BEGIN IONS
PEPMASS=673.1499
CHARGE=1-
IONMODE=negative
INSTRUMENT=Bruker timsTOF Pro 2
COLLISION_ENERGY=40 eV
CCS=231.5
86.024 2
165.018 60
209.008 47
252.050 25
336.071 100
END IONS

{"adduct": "[2M-H]-", "formula": "C16H16FNO4S", "precursor_ion": "C32H31F2N2O8S2-", "rdbe": "9", "smiles": "Cc1c(C(=O)N2CCOC(CC(=O)O)C2)sc2ccc(F)cc12"}
